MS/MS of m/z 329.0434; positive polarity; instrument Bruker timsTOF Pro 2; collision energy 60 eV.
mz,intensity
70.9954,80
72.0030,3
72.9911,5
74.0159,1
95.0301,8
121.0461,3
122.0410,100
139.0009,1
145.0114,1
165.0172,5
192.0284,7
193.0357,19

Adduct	[M+H]+
Neutral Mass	328.0352
Formula	C13H13FN2O3S2
Precursor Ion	C13H14FN2O3S2+
Smiles	CC(C(N)=O)S(=O)(=O)Cc1csc(-c2ccc(F)cc2)n1
